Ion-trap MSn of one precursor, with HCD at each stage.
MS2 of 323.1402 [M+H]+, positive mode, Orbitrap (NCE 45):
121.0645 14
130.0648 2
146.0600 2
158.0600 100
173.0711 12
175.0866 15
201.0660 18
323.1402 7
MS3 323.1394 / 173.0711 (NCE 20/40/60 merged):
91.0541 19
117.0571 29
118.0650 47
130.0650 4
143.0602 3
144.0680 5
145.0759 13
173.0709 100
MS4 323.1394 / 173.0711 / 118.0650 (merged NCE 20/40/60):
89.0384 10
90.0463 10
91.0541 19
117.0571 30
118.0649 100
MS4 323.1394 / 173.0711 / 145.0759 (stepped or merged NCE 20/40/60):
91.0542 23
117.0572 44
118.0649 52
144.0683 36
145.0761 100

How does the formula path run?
C19H19N2O3+, minus C9H10O2 gives C10H9N2O+, minus C2HNO gives C8H8N+
C19H19N2O3+, minus C9H10O2 gives C10H9N2O+, minus CO gives C9H9N2+
Formula: C19H18N2O3
SMILES: COc1ccccc1CC(=O)NCc1ccc(-c2ccco2)nc1
